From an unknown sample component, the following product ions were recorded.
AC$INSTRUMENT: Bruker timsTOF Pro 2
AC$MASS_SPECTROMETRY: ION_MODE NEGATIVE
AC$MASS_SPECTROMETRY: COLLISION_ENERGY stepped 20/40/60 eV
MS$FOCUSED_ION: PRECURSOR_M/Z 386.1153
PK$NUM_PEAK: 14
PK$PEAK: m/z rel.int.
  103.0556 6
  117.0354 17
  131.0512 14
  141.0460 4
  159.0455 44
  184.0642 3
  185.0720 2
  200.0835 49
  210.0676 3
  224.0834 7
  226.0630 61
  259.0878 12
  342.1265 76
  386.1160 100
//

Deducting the [M-H]- adduct from the precursor gives 386.1153 + 1.0073 = 387.1226 Da.
Only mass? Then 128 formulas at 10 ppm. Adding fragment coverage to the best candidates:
C15H17N9O2S 0.0 ppm, 100%
C19H18FN3O5 -1.2 ppm, 100%
C22H17N3O4 +1.7 ppm, 100%
Tied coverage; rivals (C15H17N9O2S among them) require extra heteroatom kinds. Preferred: C22H17N3O4, +1.7 ppm, RDBE 16.
Fragments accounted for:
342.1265 C21H16N3O2-, loss of CO2
226.0630 C12H8N3O2-, loss of C10H8O2
200.0835 C11H10N3O-, loss of C11H6O3
159.0455 C10H7O2-, loss of C12H9N3O2
131.0512 C9H7O-, loss of C13H9N3O3
117.0354 C8H5O-, loss of C14H11N3O3
103.0556 C8H7-, loss of C14H9N3O4
Fragment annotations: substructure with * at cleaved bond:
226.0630 *C(=O)Nc1cccc(-c2nc(C)cc(=O)[nH]2)c1
200.0835 *Nc1cccc(-c2nc(C)cc(=O)[nH]2)c1
159.0455 *c1c(C)c2ccccc2oc1=O
Conclusion: 4-methyl-N-[3-(4-methyl-6-oxo-1,6-dihydropyrimidin-2-yl)phenyl]-2-oxo-2H-chromene-3-carboxamide, C22H17N3O4, Cc1cc(=O)[nH]c(-c2cccc(NC(=O)c3c(C)c4ccccc4oc3=O)c2)n1.
Closely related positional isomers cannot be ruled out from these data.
